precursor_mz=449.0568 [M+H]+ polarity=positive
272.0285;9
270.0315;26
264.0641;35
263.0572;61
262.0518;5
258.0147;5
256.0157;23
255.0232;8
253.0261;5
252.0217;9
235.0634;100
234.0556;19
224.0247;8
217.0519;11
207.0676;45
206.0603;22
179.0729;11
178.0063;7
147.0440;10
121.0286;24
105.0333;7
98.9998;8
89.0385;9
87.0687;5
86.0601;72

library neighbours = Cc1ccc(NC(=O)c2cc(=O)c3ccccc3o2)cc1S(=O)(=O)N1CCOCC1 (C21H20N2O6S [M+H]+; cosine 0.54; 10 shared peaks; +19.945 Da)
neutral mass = 448.0496
formula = C20H17ClN2O6S
precursor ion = C20H18ClN2O6S+
fragments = 270.0315 C15H9ClNO2+, 252.0217 C15H7ClNO+, 147.0440 C9H7O2+, 87.0687 C4H9NO+, 86.0601 C4H8NO+
name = N-[2-chloro-5-(morpholine-4-sulfonyl)phenyl]-4-oxo-4H-chromene-2-carboxamide
smiles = O=C(Nc1cc(S(=O)(=O)N2CCOCC2)ccc1Cl)c1cc(=O)c2ccccc2o1
instrument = Bruker timsTOF Pro 2
collision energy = 60 eV
ccs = 203.9
